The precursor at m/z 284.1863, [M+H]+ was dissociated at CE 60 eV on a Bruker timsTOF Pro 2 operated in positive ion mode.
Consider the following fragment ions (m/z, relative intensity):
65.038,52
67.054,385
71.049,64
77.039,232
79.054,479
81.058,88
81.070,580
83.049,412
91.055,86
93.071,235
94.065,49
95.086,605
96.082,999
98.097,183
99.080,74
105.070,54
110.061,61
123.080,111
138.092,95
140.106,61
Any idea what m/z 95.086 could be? C7H11+. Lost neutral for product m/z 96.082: C9H16O4. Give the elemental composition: C15H25NO4. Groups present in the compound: carboxylic acid; amide. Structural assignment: O=C(O)CC1CCCN(C(=O)CC2CCOCC2)CC1.
